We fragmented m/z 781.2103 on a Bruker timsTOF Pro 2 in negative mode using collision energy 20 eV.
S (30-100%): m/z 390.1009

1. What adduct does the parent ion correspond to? [2M-H]-
2. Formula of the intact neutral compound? C19H21NO6S
